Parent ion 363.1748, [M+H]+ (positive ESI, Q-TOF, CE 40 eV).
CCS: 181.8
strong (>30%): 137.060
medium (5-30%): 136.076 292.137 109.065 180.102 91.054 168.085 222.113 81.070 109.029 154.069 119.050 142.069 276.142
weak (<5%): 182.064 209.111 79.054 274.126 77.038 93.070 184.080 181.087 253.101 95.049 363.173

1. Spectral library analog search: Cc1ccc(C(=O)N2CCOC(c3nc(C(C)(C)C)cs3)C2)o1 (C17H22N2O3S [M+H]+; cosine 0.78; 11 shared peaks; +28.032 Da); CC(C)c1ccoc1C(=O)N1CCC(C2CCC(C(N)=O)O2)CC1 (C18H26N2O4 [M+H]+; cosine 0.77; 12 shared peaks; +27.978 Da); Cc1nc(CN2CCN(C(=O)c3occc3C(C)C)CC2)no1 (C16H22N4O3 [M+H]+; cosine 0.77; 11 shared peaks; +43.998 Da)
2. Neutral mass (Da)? 362.1664
3. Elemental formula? C19H26N2O3S
4. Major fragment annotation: 180.102 C10H14NO2+, 137.060 C8H9O2+, 136.076 C8H10NO+, 109.065 C7H9O+, 91.054 C7H7+
5. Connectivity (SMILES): CC(C)c1ccoc1C(=O)N1CCOC(c2nc(C(C)(C)C)cs2)C1
